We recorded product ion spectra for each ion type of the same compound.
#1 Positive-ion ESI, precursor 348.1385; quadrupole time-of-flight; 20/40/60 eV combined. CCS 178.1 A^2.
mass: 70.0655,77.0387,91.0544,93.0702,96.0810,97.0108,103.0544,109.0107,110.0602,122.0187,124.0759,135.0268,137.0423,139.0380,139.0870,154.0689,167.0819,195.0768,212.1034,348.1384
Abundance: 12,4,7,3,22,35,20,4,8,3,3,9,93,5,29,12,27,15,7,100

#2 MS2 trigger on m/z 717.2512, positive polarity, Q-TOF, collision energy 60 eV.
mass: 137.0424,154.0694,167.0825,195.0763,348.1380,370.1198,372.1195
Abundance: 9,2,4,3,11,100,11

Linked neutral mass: 347.1312 from 348.1385 as [M+H]+, 347.1310 from 717.2512 as [2M+Na]+
Q: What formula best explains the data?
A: C17H21N3O3S
Q: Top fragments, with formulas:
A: from the [M+H]+ precursor, 167.0819 C8H11N2O2+; 139.0870 C7H11N2O+; 137.0423 C8H9S+; 97.0108 C5H5S+; 96.0810 C6H10N+
Q: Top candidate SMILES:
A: CC1(C2CC2)NC(=O)N(CC(=O)N2CCCC2c2ccsc2)C1=O
